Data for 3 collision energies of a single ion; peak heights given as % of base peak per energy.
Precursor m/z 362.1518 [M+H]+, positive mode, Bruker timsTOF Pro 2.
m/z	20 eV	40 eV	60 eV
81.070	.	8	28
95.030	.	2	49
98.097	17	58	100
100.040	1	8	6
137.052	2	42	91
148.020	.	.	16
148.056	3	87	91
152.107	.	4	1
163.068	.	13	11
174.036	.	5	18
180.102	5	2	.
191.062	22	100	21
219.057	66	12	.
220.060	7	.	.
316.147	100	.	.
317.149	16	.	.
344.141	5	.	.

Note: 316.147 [C17H19FN3O2+] is the top peak at low CE, replaced by 98.097 [C6H12N+] once the energy is high.
Q: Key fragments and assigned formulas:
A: 316.147 C17H19FN3O2+; 219.057 C11H8FN2O2+; 191.062 C10H8FN2O+; 174.036 C10H5FNO+; 163.068 C9H8FN2+; 148.020 C8H3FNO+; 137.052 C7H6FN2+; 98.097 C6H12N+
Q: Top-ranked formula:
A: C18H20FN3O4
Q: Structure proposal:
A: O=C(CCc1nc(-c2ccc(F)cc2)no1)NC1(C(=O)O)CCCCC1
